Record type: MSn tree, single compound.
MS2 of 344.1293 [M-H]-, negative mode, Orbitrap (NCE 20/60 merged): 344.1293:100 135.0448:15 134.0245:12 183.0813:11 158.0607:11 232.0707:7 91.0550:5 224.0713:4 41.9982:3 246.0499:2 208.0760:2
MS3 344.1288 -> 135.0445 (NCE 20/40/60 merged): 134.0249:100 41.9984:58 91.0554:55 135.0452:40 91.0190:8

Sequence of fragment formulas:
C22H18NO3- -(C14H11NO)-> C8H7O2-
Deduce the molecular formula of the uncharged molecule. C22H19NO3. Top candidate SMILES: Cc1cccc(C(=O)Nc2cccc(OC(=O)c3cccc(C)c3)c2)c1. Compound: 3-[(3-methylbenzoyl)amino]phenyl 3-methylbenzoate.
